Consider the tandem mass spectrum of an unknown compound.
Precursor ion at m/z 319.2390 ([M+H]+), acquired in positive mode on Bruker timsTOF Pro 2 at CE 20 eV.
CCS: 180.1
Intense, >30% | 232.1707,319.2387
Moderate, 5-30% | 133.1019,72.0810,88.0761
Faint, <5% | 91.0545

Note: [M+H]+ assumed; M = 319.2390 - 1.0073 = 318.2317 Da.
For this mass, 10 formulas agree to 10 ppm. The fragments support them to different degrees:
C12H30N8S +1.0 ppm, 90%
C19H30N2O2 +3.1 ppm, 100%
C14H31ClN6 +5.8 ppm, 90%
Fragment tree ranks C19H30N2O2 first (+3.1 ppm, RDBE 6).
Fragments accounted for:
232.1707 C15H22NO+, loss of morpholine (C4H9NO)
133.1019 C10H13+, loss of C9H18N2O2
91.0545 C7H7+, loss of C12H24N2O2; benzyl/tropylium
88.0761 C4H10NO+, loss of C15H21NO
72.0810 C4H10N+, loss of C15H21NO2
Formula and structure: C19H30N2O2; c1ccccc1C(CCC)C(=O)NCC(C)(C)N1CCOCC1
